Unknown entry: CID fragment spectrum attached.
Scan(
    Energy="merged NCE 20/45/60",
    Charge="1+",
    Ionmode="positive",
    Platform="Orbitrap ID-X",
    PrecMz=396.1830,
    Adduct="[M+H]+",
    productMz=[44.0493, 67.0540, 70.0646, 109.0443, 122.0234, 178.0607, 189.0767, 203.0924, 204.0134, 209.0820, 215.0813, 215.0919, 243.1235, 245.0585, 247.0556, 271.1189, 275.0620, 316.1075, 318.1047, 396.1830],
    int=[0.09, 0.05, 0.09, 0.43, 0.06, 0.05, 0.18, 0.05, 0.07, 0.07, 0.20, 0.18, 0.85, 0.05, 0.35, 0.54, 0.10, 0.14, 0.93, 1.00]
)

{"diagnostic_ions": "109.0443 = fluorobenzyl", "formula": "C21H22FN5O2", "smiles": "Cc1noc(-c2ccc(N3CCCC(C(=O)NCc4ccc(F)cc4)C3)nc2)n1"}
